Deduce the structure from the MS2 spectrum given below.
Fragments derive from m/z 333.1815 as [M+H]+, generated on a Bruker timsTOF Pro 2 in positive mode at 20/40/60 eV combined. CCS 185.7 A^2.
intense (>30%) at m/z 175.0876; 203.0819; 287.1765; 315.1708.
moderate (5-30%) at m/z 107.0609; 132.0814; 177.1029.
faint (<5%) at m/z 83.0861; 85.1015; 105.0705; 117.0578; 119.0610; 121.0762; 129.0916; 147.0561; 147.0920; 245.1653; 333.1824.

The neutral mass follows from [M+H]+ as 333.1815 - 1.0073 = 332.1742 Da.
35 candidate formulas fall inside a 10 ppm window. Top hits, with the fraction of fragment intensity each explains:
C9H26FN6O4P +1.5 ppm, 82%
C18H24N2O4 +1.9 ppm, 100%
C12H25N6O3P +5.0 ppm, 60%
C8H23ClF2N10 -6.5 ppm, 60%
Fragments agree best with C18H24N2O4, which has 8 rings plus double bonds and a +1.9 ppm error.
Diagnostic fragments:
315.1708 C18H23N2O3+, loss of water (H2O)
287.1765 C17H23N2O2+, loss of formic acid (or H2O + CO) (CH2O2)
245.1653 C15H21N2O+, loss of C3H4O3
203.0819 C11H11N2O2+, loss of C7H14O2
177.1029 C10H13N2O+, loss of C8H12O3
175.0876 C10H11N2O+, loss of C8H14O3
132.0814 C9H10N+, loss of C9H15NO4
107.0609 C6H7N2+, loss of C12H18O4
Fragment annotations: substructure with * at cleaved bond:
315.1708 *C(=O)C(CC)(CC)CC(=O)Nc1ccc(N2CCCC2=O)cc1
287.1765 *C(CC)(CC)CC(=O)Nc1ccc(N2CCCC2=O)cc1
203.0819 *C(=O)Nc1ccc(N2CCCC2=O)cc1
177.1029 *Nc1ccc(N2CCCC2=O)cc1
Result: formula C18H24N2O4, SMILES C(=O)(O)C(CC)(CC)CC(=O)Nc1ccc(N2CCCC2=O)cc1
